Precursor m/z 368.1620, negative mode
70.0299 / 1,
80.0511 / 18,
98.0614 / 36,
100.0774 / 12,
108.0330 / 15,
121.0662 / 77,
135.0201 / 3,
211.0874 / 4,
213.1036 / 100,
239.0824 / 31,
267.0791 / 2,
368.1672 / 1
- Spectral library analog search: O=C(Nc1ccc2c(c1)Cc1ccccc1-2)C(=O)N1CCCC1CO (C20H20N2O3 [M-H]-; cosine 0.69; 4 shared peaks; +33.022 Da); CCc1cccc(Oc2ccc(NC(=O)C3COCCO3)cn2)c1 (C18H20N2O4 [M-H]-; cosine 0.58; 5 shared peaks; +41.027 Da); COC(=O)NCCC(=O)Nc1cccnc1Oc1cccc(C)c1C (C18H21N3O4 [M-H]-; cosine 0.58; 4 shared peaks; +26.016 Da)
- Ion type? [M-H]-
- Elemental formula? C20H23N3O4
- Can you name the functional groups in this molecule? amide, alcohol, benzene ring, pyridine, piperidine
- Any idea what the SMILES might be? Cc1cccc(Oc2ncccc2NC(=O)C(=O)N2CCCC(O)C2)c1C
- MS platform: Bruker timsTOF Pro 2
- Which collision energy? 40 eV
- CCS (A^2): 187.4
